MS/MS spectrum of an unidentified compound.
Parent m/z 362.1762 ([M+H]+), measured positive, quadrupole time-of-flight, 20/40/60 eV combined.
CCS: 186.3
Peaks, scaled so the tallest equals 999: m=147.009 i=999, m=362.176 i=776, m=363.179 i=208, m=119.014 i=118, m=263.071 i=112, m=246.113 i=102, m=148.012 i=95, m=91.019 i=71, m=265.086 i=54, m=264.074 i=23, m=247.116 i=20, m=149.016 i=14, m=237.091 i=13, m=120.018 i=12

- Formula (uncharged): C23H23NO3
- Structure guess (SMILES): Cc1c(-c2ccccc2)oc2c(C(=O)N3CCC(C)CC3)cccc2c1=O
